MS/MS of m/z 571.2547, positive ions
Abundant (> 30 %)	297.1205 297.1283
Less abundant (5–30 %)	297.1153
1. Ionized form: [2M+Na]+
2. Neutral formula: C15H18N2O3
3. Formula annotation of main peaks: 297.1205 C15H18N2NaO3+
4. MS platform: Bruker timsTOF Pro 2
5. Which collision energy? 40 eV
6. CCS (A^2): 238.7
